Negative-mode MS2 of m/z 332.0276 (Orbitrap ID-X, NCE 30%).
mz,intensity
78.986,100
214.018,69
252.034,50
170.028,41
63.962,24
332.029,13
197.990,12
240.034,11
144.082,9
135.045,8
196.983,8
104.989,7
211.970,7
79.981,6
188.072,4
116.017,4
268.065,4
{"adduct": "[M-H]-", "formula": "C12H15NO6S2", "rdbe": "6", "groups": "carboxylic acid; sulfone; sulfonamide; benzene ring", "smiles": "O=C(O)c1ccc(CS(=O)(=O)NC2CCS(=O)(=O)C2)cc1"}
